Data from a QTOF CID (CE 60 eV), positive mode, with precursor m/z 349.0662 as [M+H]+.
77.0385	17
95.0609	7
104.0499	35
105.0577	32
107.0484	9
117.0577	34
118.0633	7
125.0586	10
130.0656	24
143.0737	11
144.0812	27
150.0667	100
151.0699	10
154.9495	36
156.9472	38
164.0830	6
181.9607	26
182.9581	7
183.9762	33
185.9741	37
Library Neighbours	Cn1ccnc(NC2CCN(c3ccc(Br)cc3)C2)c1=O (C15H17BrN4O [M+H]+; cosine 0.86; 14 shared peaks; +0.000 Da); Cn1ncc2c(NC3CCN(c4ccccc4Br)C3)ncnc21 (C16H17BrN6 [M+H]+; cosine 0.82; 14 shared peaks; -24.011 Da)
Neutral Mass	348.0586
Formula	C15H17BrN4O
Precursor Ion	C15H18BrN4O+
Fragments	183.9762 C7H7BrN+; 154.9495 C6H4Br+; 150.0667 C7H8N3O+; 117.0577 C8H7N+; 104.0499 C7H6N+
Groups	aniline nitrogen, benzene ring, pyrrolidine, aryl bromide
Smiles	Cn1ccnc(NC2CCN(c3ccccc3Br)C2)c1=O
